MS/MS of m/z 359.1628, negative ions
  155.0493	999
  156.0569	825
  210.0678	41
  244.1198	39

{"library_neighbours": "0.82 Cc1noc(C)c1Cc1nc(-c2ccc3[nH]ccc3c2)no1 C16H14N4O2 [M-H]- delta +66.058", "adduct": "[M-H]-", "candidate_formulas": "C20H20N6O (+0.6 ppm), C18H29ClO5 (-0.8 ppm), C19H27ClF2O2 (+9.2 ppm), C12H29FN4O3S2 (+9.9 ppm); 68 CHNOPSFCl formulas within 10 ppm", "formula": "C20H20N6O", "smiles": "c1cc(-c2noc(C3CCc4nnn(C5CCC5)c4C3)n2)c2cc[nH]c2c1", "name": "1-cyclobutyl-6-[3-(1H-indol-4-yl)-1,2,4-oxadiazol-5-yl]-4,5,6,7-tetrahydro-1H-1,2,3-benzotriazole", "instrument": "Bruker timsTOF Pro 2", "collision_energy": "40 eV", "ccs": "179.7"}
